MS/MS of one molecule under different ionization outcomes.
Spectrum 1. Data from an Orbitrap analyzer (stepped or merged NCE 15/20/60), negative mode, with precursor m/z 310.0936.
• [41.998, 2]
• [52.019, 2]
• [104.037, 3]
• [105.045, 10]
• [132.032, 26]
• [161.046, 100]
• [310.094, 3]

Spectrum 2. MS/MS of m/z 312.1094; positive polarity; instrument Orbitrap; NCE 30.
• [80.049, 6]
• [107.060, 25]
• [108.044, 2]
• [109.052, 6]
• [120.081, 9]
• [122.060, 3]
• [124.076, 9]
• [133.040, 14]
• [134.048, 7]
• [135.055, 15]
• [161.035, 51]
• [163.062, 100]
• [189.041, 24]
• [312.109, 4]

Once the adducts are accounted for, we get 311.1009 from 310.0936 as [M-H]-, 311.1021 from 312.1094 as [M+H]+.
Neutral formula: C15H13N5O3. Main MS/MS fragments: from the [M+H]+ precursor, 189.041 C8H5N4O2+, 163.062 C7H7N4O+, 135.055 C7H7N2O+, 133.040 C7H5N2O+, 107.060 C6H7N2+. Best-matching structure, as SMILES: O(C)c1ccc(NC(=O)Nc2ccc3[nH]nnc(=O)c3c2)cc1.
